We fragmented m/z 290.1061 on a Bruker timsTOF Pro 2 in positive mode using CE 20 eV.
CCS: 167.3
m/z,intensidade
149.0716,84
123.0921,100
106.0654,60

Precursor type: [M+H]+
Formula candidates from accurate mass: C15H16ClN3O (+2.2 ppm), C13H15N5OS (-3.1 ppm), C13H20FNOS2 (+6.2 ppm), C10H16ClF4N3 (+6.7 ppm), C10H18F3NO3S (+9.9 ppm); 36 CHNOPSFCl formulas within 10 ppm
Candidate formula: C15H16ClN3O
Groups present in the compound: urea, benzene ring, pyridine, aryl chloride
Canonical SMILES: CC(NC(=O)NCc1ccc(Cl)cc1)c1ccccn1
